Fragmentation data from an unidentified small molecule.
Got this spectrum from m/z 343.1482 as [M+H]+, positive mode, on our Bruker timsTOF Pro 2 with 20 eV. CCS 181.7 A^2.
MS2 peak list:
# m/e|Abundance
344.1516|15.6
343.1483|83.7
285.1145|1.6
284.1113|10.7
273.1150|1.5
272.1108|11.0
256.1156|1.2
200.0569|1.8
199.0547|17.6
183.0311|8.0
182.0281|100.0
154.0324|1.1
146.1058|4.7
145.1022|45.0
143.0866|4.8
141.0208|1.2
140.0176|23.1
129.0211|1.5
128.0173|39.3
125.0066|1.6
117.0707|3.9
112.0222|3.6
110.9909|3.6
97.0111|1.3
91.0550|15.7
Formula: C19H22N2O2S
Smiles: CC(=O)NCc1ccc(C(=O)NC(Cc2ccccc2)C2CC2)s1
